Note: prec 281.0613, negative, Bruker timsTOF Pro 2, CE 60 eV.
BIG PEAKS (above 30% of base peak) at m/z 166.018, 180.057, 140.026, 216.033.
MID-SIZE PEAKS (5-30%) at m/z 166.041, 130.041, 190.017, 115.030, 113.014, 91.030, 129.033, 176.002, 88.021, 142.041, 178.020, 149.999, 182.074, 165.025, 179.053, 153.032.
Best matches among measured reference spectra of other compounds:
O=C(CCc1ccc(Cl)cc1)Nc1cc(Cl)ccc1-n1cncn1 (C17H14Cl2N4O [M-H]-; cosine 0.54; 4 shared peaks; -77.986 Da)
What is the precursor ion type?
[M-H]-
Exact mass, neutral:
282.0684
So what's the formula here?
C12H12ClFN4O
Top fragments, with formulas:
216.033 C11H7ClN3-; 190.017 C9H5ClN3-; 180.057 C11H6N3-; 166.018 C7H5ClN3-; 130.041 C7H4N3-; 115.030 C7H3N2-; 113.014 C7HN2-; 91.030 C5H3N2-
Substructure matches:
amide, nitrile, pyridine, pyrrolidine, aryl chloride
Top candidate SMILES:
Cc1c(Cl)cnc(N2CC(F)CC2C(N)=O)c1C#N
